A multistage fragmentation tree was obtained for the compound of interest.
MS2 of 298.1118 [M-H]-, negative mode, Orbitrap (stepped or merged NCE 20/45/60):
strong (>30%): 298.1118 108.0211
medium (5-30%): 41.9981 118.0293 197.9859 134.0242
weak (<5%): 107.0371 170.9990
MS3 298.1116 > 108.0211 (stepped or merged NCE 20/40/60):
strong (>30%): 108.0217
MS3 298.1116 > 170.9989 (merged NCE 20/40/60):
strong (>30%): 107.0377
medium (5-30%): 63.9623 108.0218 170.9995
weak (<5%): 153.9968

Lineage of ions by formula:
C14H20NO4S- -(C8H15O)-> C6H5NO3S-
Q: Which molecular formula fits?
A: C14H21NO4S
Q: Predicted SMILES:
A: CCOc1ccc(S(=O)(=O)NC(=O)CC(C)(C)C)cc1
